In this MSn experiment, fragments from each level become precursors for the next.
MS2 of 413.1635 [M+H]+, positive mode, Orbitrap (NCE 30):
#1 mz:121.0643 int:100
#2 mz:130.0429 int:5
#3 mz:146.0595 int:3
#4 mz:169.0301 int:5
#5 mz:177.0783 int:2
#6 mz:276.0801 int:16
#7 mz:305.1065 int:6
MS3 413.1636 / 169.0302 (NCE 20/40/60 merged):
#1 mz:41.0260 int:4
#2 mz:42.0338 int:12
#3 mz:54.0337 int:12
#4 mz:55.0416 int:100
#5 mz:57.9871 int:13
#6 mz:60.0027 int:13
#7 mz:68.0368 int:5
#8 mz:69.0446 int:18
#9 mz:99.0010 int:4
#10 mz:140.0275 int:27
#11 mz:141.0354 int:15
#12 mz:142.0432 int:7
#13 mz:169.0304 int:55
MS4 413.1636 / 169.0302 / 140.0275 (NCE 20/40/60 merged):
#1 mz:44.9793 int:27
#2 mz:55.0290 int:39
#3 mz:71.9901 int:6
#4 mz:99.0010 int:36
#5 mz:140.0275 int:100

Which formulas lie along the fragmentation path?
C21H25N4O3S+, minus C15H18NO2 gives C6H7N3OS+, minus CHO gives C5H6N3S+
Molecular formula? C21H24N4O3S
Any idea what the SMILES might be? c1(CNC(=O)CSc2nnc(COc3ccccc3C)n2C)ccc(OC)cc1
Q: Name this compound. N-(4-methoxybenzyl)-2-({4-methyl-5-[(2-methylphenoxy)methyl]-4H-1,2,4-triazol-3-yl}sulfanyl)acetamide
